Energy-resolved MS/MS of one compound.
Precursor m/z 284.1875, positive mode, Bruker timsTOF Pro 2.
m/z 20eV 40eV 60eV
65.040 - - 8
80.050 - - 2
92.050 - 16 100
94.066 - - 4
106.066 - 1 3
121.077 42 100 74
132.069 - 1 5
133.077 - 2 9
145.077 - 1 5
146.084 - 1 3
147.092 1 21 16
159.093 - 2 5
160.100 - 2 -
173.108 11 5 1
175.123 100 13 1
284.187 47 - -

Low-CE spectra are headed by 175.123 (C11H15N2+); high-CE spectra are headed by 92.050 (C6H6N+).
1. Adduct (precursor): [M+H]+
2. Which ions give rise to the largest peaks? 175.123 C11H15N2+; 173.108 C11H13N2+; 147.092 C9H11N2+; 121.077 C7H9N2+; 92.050 C6H6N+
3. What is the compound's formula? C16H21N5
4. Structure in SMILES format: n1ncccc1N(C)C1CCN(c2cccc(C)n2)CC1
